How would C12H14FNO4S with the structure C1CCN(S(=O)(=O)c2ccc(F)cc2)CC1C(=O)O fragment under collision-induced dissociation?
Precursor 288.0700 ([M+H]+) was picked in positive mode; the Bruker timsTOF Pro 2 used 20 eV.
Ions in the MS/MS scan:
(270.0605 123)|(242.0656 999)|(188.0187 170)|(158.9917 71)
